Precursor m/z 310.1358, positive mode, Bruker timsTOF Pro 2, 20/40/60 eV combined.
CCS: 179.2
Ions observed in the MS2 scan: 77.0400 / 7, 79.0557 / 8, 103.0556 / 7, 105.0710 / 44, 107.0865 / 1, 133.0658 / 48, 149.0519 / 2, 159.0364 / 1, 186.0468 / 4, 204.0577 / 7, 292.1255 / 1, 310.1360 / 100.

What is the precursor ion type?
[M+H]+
Formula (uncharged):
C18H16FN3O
Substructure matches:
amide; benzene ring; pyrazole; aryl fluoride
SMILES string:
[nH]1cc(NC(=O)c2cccc(C)c2C)c(-c2ccccc2F)n1
